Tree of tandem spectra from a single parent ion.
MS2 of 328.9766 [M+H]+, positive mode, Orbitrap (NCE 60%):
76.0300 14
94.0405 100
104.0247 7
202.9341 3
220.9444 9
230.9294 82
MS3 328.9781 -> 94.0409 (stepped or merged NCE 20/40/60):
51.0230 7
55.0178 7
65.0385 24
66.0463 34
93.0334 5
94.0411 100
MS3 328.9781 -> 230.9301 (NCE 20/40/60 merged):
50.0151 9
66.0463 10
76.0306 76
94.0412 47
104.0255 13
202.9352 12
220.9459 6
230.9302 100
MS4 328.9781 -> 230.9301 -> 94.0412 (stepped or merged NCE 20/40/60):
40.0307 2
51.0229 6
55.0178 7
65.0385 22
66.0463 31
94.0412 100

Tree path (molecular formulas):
C11H10IN2O2+ -(C4H6N2O)-> C7H4IO+
Which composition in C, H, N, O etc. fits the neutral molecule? C11H9IN2O2. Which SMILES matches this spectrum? Cc1cc(NC(=O)c2ccccc2I)no1.
